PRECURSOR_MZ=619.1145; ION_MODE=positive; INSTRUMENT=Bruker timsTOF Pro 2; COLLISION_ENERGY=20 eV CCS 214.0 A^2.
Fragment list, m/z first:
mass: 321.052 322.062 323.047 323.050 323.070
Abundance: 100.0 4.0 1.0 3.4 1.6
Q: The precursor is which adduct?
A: [2M+Na]+
Q: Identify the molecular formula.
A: C12H14N2O5S
Q: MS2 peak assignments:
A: 321.052 C12H14N2NaO5S+
